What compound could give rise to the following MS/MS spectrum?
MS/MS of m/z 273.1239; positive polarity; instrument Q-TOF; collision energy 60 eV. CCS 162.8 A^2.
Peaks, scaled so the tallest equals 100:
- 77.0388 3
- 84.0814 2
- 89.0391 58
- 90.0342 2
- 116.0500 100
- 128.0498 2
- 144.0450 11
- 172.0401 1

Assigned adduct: [M+H]+. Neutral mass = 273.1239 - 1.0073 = 272.1166 Da.
We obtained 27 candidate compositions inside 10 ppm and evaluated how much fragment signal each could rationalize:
C8H16N8OS -0.6 ppm, 99%
C15H16N2O3 +2.0 ppm, 100%
C13H13FN6 -7.2 ppm, 99%
C8H13FN8O2 +7.6 ppm, 100%
Candidate C15H16N2O3 preferred (+2.0 ppm, RDBE 9); candidates such as C8H13FN8O2 achieve the same coverage only with more heteroatom kinds.
Can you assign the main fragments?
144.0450 C9H6NO+, loss of C6H11NO2
116.0500 C8H6N+, loss of C7H11NO3
77.0388 C6H5+, loss of C9H12N2O3; phenyl
Fragment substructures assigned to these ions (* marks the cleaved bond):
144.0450 *c1coc(-c2ccccc2)n1
77.0388 *c1ccccc1
Answer: [(2S)-1-(2-phenyl-1,3-oxazole-4-carbonyl)pyrrolidin-2-yl]methanol; C15H16N2O3; O=C(c1coc(-c2ccccc2)n1)N1CCCC1CO
